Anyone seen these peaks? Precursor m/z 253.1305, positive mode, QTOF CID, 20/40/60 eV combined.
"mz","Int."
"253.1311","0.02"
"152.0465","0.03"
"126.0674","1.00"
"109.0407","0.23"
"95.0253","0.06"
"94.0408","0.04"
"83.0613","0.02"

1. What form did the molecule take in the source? [M+H]+
2. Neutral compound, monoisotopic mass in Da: 252.1222
3. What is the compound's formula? C11H16N4O3
4. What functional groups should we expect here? alcohol, methoxy, urea, pyrimidine
5. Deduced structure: n1ccc(NC(=O)NC2(CO)CCC2)nc1OC
